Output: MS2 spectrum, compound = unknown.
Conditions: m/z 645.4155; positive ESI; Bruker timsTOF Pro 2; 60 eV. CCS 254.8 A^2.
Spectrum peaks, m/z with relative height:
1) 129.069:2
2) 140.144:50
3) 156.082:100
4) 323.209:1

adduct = [2M+H]+
formula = C21H26N2O
smiles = O=C(CNc1cccc2ccccc12)N1CCCC2CCCCC21
